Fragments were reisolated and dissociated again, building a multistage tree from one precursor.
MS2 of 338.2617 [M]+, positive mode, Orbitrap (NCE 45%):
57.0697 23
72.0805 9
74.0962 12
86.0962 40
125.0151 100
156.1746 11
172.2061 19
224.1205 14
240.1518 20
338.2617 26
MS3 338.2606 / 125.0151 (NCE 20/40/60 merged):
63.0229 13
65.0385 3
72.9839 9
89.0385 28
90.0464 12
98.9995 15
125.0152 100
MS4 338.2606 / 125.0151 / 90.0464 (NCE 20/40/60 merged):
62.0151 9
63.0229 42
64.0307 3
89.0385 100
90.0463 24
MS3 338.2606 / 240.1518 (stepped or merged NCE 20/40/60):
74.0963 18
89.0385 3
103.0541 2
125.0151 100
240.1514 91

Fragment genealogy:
C21H37ClN+, minus C14H31N gives C7H6Cl+, minus Cl gives C7H6+
C21H37ClN+, minus C7H14 gives C14H23ClN+
Determine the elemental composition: C21H37ClN+. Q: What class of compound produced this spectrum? Phenylbutylamines. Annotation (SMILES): CCCCCCC[N+](CC)(CC)CCCCc1ccc(Cl)cc1. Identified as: Clofilium.
